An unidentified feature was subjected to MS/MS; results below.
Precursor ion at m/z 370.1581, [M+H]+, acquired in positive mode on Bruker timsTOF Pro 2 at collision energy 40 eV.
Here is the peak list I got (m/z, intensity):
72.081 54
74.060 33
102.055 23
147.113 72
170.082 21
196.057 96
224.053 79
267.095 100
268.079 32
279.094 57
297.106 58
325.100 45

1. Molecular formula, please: C17H21F2N3O4
2. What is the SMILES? CN(C)CCN(CC(=O)O)C(=O)C1CCN(c2ccc(F)c(F)c2)C1=O
3. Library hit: 2-{1-[1-(3,4-difluorophenyl)-2-oxopyrrolidin-3-yl]-N-[2-(dimethylamino)ethyl]formamido}acetic acid
